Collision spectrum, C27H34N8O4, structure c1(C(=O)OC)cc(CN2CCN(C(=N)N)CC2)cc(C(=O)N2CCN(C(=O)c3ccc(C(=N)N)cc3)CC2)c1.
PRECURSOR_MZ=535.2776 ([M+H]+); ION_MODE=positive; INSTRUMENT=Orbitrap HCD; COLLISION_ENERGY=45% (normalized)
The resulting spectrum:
#,Ion m/z,Height,label
1,493.2584,8,
2,476.2325,3,
3,378.1466,2,
4,304.1306,3,
5,261.1242,16,C14H17N2O3+
6,232.0973,3,C13H14NO3+
7,218.0813,3,C12H12NO3+
8,192.0655,4,C10H10NO3+
9,177.0548,100,C10H9O3+
10,147.0552,33,C8H7N2O+
11,119.0487,3,C8H7O+
12,112.0867,3,C5H10N3+
13,86.0710,7,C3H8N3+
14,85.0757,6,C4H9N2+
15,84.0679,7,C4H8N2+
